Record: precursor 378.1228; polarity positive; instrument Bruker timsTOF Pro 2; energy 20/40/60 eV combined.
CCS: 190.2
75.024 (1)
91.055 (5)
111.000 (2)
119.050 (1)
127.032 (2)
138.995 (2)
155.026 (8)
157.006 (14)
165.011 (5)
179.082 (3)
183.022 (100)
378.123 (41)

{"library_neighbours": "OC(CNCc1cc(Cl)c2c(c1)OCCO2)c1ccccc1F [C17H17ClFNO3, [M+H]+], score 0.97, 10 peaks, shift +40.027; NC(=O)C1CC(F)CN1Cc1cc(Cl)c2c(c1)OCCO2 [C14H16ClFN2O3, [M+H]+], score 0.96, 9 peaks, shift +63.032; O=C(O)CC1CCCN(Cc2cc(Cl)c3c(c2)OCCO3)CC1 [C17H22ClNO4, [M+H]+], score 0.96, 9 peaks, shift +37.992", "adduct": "[M+H]+", "formula": "C18H20ClN3O4", "fragments": "183.022 C9H8ClO2+; 157.006 C7H6ClO2+; 155.026 C8H8ClO+", "smiles": "c1c(CNC(=O)c2ncoc2C2CCNCC2)cc(Cl)c2c1OCCO2"}
